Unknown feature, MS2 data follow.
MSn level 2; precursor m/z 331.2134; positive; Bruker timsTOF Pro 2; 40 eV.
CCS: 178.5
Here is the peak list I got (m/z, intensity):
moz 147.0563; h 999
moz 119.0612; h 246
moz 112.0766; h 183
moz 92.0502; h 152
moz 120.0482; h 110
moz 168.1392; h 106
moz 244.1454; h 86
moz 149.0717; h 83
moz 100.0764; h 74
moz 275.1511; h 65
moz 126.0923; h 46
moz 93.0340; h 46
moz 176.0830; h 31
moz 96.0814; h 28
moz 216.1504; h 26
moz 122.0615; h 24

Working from [M+H]+: M = 331.2134 - 1.0073 = 330.2061 Da.
Within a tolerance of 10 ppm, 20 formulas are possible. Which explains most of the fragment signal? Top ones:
C18H26N4O2 +1.7 ppm, 95%
C13H27ClN8 +4.2 ppm, 67%
C11H23FN10O +6.3 ppm, 51%
A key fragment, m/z 112.0766, matches C6H10NO+ derived from C18H26N4O2 and has no counterpart in C13H27ClN8.
Formula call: C18H26N4O2 | +1.7 ppm | RDBE 8
Explaining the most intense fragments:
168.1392 C10H18NO+, loss of C8H9N3O
147.0563 C8H7N2O+, loss of C10H20N2O
119.0612 C7H7N2+, loss of C11H20N2O2
112.0766 C6H10NO+, loss of C12H17N3O
92.0502 C6H6N+, loss of C12H21N3O2
All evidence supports C18H26N4O2 with the connectivity CCC1CN(C(=O)c2cncnc2C2CC2)CC1N1CCOCC1.
